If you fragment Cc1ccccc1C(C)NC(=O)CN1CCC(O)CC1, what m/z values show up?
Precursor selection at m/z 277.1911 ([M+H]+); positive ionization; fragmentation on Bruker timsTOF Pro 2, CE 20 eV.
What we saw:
  277.192 [100] (C16H25N2O2+)
  119.086 [64] (C9H11+)
  114.092 [59] (C6H12NO+)
  159.113 [40] (C7H15N2O2+)
  141.102 [6] (C7H13N2O+)
  96.081 [3] (C6H10N+)
  259.180 [2] (C16H23N2O+)
Collision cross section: 172.7
